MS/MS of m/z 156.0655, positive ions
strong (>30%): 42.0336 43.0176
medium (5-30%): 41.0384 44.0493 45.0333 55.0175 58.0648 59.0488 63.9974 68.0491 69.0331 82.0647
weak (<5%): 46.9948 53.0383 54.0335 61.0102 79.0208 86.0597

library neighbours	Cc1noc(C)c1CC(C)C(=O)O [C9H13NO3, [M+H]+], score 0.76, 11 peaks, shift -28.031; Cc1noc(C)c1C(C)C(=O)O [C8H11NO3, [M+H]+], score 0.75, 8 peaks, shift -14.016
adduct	[M+H]+
neutral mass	155.0582
formula	C7H9NO3
rdbe	4
smiles	Cc1noc(C)c1CC(=O)O
instrument	Orbitrap ID-X
collision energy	60% (normalized)
